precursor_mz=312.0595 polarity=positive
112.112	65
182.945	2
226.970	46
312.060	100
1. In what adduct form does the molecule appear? [M+H]+
2. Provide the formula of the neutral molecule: C14H18BrNO2
3. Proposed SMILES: O=C(OCCN1CCCCC1)c1ccc(Br)cc1
4. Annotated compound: 2-(piperidin-1-yl)ethyl 4-bromobenzoate
5. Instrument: Orbitrap ID-X
6. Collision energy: NCE 20
